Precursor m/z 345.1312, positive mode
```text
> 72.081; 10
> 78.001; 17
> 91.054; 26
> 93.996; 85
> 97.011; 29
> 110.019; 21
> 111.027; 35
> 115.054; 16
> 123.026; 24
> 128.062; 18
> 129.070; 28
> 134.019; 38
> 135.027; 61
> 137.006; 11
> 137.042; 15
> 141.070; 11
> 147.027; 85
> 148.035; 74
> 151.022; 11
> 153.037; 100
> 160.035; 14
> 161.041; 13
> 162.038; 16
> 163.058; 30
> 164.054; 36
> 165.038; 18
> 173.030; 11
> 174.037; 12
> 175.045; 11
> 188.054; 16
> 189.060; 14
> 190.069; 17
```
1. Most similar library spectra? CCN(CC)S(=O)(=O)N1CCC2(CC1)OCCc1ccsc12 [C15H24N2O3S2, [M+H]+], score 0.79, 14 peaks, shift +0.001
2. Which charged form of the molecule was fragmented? [M+H]+
3. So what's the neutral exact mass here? 344.1228
4. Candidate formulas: C12H23ClF2N4OS (-2.9 ppm), C15H24N2O3S2 (+3.2 ppm), C17H23Cl2FN2 (+4.9 ppm), C15H18F6O2 (+8.2 ppm); 76 CHNOPSFCl formulas within 10 ppm
5. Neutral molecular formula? C15H24N2O3S2
6. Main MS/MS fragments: 153.037 C8H9OS+; 148.035 C9H8S+; 147.027 C9H7S+; 135.027 C8H7S+; 93.996 CH4NO2S+
7. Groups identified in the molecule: sulfonamide; piperidine; thiophene
8. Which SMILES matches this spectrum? CC(C)N(C)S(=O)(=O)N1CCC2(CC1)OCCc1ccsc12
9. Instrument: Bruker timsTOF Pro 2
10. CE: 60 eV
